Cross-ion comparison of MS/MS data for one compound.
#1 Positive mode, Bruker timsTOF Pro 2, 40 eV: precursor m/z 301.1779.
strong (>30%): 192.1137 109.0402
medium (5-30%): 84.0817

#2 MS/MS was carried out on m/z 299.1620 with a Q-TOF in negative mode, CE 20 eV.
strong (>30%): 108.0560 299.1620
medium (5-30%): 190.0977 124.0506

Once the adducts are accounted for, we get 300.1706 from 301.1779 as [M+H]+; 300.1693 from 299.1620 as [M-H]-.
FORMULA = C15H20N6O
FRAGMENTS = from the [M-H]- precursor, 190.0977 C10H12N3O-; 124.0506 C5H6N3O-; 108.0560 C5H6N3-
NAME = 4-cyclopropyl-1-{[(2S)-1-(3-methyl-1H-pyrazole-5-carbonyl)pyrrolidin-2-yl]methyl}-1H-1,2,3-triazole
SMILES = Cc1cc(C(=O)N2CCCC2Cn2cc(C3CC3)nn2)[nH]n1
